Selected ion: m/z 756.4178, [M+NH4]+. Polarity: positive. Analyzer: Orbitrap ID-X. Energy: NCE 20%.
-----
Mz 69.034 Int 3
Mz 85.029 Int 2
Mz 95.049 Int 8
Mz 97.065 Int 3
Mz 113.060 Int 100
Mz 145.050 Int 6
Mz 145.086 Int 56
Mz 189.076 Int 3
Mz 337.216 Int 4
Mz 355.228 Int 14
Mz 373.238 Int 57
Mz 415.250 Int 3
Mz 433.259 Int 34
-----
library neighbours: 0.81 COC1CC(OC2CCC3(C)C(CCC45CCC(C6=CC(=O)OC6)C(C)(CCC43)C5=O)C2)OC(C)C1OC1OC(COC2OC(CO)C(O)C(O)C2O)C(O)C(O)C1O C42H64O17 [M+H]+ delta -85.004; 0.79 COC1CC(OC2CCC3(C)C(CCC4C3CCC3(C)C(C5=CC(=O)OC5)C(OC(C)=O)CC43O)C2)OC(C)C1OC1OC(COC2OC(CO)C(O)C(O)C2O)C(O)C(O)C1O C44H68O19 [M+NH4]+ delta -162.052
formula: C38H58O14
class: Steroids and steroid derivatives / Steroid lactones
np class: Terpenoids; Steroids
name: Urechitoxin
smiles: C1(OC(C)=O)CC2(O)C3CCC4CC(OC5CC(OC)C(OC6OC(CO)C(O)C(O)C6O)C(C)O5)CCC4(C)C3CCC2(C)C1C1=CC(=O)OC1
main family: Apocynaceae
